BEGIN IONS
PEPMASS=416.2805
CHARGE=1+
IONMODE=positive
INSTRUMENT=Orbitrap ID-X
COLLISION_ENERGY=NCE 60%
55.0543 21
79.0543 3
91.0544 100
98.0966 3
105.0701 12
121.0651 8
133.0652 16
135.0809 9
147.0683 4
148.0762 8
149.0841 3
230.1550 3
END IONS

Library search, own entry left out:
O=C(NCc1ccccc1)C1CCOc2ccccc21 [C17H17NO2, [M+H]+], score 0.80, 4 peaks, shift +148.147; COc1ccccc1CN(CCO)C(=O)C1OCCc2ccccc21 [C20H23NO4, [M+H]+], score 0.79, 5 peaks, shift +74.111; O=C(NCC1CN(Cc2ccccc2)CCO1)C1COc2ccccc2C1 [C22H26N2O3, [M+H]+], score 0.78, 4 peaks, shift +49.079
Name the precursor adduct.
[M+H]+
What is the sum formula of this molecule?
C25H37NO4
Key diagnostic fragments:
91.0544 = benzyl/tropylium
What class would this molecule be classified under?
Benzenoids > Benzene and substituted derivatives > Benzyl alcohols
Proposed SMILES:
OCc1cc(C(O)CNCCCCCCOCCCCc2ccccc2)ccc1O
What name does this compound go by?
salmeterol
